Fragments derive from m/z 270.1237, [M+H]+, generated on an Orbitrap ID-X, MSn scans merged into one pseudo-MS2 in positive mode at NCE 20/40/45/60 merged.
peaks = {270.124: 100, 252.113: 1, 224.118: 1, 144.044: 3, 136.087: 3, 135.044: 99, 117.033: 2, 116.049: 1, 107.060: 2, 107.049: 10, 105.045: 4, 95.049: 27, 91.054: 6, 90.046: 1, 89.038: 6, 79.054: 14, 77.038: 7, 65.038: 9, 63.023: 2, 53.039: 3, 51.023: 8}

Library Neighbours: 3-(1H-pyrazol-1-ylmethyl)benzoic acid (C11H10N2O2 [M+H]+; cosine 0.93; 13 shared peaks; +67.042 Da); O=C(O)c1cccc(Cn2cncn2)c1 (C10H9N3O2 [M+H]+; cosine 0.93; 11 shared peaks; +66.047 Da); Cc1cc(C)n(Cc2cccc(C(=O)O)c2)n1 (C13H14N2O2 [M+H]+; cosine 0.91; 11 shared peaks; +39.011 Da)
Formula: C15H15N3O2
Smiles: O=C(O)c1cccc(CNc2ncnc3c2CCC3)c1
